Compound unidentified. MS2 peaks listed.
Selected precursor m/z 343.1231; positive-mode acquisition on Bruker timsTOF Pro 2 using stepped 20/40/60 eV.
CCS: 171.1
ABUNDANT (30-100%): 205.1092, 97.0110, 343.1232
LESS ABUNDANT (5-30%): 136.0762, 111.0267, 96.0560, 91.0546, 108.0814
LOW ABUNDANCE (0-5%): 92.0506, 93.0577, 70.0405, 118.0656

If [M+H]+ is correct, the neutral compound is 343.1231 - 1.0073 = 342.1158 Da.
Of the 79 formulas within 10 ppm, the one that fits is C17H18N4O2S (+2.3 ppm, RDBE 11).
Product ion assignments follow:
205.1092 C10H13N4O+, loss of C7H6OS
136.0762 C8H10NO+, loss of C9H9N3OS
111.0267 C6H7S+, loss of C11H12N4O2
97.0110 C5H5S+, loss of C12H14N4O2
96.0560 C4H6N3+, loss of C13H13NO2S
For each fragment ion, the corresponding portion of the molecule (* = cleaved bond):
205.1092 *Nc1cccc(OCCn2cncn2)c1
136.0762 *CCOc1cccc(N*)c1
111.0267 *CCc1ccsc1
97.0110 *Cc1ccsc1
The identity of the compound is O=C(CCc1ccsc1)Nc1cccc(OCCn2cncn2)c1, formula C17H18N4O2S.
